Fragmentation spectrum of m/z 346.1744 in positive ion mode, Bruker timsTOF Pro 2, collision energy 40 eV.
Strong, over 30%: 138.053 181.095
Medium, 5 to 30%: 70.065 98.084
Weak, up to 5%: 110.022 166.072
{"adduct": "[M+H]+", "formula": "C16H22F3N3O2", "smiles": "COc1ccccc1NC(=O)CCN1CCN(CC(F)(F)F)CC1"}
